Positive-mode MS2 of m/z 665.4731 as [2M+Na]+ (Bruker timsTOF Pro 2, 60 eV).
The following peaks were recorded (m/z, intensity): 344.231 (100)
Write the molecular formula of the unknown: C18H31N3O2
double_bond_equivalents: 5
